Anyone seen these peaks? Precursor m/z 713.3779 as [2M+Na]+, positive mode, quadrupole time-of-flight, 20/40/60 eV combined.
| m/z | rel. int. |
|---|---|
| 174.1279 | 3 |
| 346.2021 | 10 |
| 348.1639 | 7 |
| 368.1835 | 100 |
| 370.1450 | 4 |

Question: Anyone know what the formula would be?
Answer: C20H27NO4
Question: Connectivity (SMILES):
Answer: COCC1(C(=O)O)CCCN(C(=O)CC2CC(c3ccccc3)C2)C1
